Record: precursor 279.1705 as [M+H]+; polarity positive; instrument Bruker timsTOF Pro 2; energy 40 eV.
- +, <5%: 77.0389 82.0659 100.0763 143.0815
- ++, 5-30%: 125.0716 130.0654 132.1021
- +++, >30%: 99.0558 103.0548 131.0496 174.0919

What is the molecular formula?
C15H22N2O3
Give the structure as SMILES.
COCC(O)CN1CCNC(=O)CC1c1ccccc1
